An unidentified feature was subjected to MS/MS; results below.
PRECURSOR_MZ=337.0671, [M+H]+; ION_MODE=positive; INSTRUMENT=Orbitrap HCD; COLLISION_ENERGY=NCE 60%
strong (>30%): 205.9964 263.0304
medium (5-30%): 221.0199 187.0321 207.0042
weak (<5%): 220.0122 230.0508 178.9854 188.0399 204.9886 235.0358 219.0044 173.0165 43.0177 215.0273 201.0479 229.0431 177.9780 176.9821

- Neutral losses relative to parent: C3H6O2 (C3H6O2 (methyl acetate or propionic acid)) to 263.0304
- What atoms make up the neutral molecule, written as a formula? C15H16N2O3S2
- What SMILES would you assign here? CCOC(=O)C1CCc2sc3ncnc(SCC(C)=O)c3c21
